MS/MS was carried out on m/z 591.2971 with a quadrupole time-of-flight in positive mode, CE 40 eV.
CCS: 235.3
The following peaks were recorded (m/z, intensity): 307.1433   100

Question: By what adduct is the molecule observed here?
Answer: [2M+Na]+
Question: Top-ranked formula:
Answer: C14H21FN2O3
